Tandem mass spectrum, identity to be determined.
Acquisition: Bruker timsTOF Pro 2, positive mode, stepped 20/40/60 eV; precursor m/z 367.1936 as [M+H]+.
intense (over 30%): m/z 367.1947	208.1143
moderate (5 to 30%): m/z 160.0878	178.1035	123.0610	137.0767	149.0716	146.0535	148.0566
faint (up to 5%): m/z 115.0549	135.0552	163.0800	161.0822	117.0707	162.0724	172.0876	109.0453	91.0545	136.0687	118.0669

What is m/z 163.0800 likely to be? C10H10FN+
Assign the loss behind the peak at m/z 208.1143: C9H9N3
Neutral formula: C21H23FN4O
double_bond_equivalents: 12
Please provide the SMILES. Cc1cc(C2CN(Cc3nnc(-c4ccccc4)n3C)CCO2)ccc1F
Compound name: 2-(4-fluoro-3-methylphenyl)-4-[(4-methyl-5-phenyl-4H-1,2,4-triazol-3-yl)methyl]morpholine
